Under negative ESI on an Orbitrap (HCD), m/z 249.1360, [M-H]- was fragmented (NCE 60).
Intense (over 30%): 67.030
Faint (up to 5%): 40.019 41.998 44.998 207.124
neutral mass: 250.1430
formula: C12H18N4O2
smiles: C1(C)CN(C(C)=O)CCC1NC(=O)c1cnc[nH]1
